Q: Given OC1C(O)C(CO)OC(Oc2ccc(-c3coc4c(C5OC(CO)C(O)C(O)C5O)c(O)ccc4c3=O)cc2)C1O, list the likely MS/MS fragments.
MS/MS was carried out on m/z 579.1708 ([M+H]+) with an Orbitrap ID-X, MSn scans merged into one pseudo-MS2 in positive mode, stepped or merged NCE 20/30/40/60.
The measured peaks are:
TALL [>30%]	267.065 [C16H11O4+]; 297.076 [C17H13O5+]; 351.086 [C20H15O6+]; 399.107 [C21H19O8+]; 417.118 [C21H21O9+]; 579.171 [C27H31O14+]
MEDIUM [5-30%]	239.070 [C15H11O3+]; 381.097 [C21H17O7+]
